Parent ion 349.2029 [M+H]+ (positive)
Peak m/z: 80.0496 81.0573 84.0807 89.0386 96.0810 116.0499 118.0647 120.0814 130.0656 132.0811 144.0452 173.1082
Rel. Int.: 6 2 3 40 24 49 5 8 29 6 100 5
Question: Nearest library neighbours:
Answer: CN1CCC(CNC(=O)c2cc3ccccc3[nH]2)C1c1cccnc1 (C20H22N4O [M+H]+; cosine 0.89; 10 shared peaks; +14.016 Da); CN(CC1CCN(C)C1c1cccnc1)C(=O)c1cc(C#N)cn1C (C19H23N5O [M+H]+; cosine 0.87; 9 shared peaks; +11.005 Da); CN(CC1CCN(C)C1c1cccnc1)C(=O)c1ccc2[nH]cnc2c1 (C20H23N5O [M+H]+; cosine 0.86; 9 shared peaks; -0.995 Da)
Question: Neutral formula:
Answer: C21H24N4O
Question: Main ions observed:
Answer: 144.0452 C9H6NO+, 130.0656 C9H8N+, 116.0499 C8H6N+, 96.0810 C6H10N+, 89.0386 C7H5+
Question: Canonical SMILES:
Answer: CN(CC1CCN(C)C1c1cccnc1)C(=O)c1cc2ccccc2[nH]1
Question: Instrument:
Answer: Bruker timsTOF Pro 2
Question: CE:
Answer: 60 eV
Question: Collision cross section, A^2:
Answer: 188.2
